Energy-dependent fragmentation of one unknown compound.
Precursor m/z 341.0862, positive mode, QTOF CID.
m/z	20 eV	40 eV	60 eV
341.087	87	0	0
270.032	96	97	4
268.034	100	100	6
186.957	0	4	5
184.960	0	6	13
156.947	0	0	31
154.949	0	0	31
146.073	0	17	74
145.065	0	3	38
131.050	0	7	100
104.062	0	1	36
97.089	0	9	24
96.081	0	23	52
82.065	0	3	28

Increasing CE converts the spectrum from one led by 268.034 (C12H15BrNO+) to one led by 131.050 (C9H7O+).
What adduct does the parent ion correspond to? [M+H]+
For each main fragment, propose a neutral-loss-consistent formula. 268.034 C12H15BrNO+; 184.960 C7H6BrO+; 154.949 C6H4Br+; 146.073 C10H10O+; 145.065 C10H9O+; 131.050 C9H7O+; 104.062 C8H8+; 97.089 C6H11N+
Deduce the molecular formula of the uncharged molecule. C15H21BrN2O2
SMILES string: CNC(=O)CCN1CCC(Oc2cccc(Br)c2)CC1
